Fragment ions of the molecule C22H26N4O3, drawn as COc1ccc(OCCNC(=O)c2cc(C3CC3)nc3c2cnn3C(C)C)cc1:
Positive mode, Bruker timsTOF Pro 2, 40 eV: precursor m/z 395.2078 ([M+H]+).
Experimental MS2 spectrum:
strong (>30%): 173.0955 229.1092 [C12H13N4O+] 353.1615 [C19H21N4O3+]
medium (5-30%): 158.0719 [C9H8N3+] 159.0788 186.0670 [C10H8N3O+] 186.1034 [C11H12N3+] 187.1111 200.1188 [C12H14N3+] 201.1178 215.1424
weak (<5%): 160.0862 [C9H10N3+] 189.0774 203.0934 [C10H11N4O+] 215.0930 [C11H11N4O+] 228.1135 [C13H14N3O+] 229.1582 271.1560 [C15H19N4O+] 395.2067 [C22H27N4O3+]
